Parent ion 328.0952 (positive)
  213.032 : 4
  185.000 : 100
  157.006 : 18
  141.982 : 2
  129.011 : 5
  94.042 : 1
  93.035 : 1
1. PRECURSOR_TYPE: [M+H]+
2. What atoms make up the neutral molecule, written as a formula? C15H18ClNO5
3. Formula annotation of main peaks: 185.000 C8H6ClO3+; 157.006 C7H6ClO2+; 129.011 C6H6ClO+
4. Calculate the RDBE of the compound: 7
5. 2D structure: CCOc1c(Cl)cc(C(=O)N2CCCC2C(=O)O)cc1OC
6. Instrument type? Bruker timsTOF Pro 2
7. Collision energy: 40 eV
8. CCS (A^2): 175.7
